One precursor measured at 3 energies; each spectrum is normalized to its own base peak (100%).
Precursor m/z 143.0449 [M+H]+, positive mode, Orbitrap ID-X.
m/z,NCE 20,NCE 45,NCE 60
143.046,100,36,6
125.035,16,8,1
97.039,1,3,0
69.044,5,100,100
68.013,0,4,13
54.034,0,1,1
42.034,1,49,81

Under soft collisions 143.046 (C5H7N2O3+) leads; under hard collisions 69.044 (C3H5N2+) leads.
{"fragments": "125.035 C5H5N2O2+, 69.044 C3H5N2+, 68.013 C3H2NO+", "formula": "C5H6N2O3", "smiles": "c1(C(=O)O)cn(C)c(=O)[nH]1"}
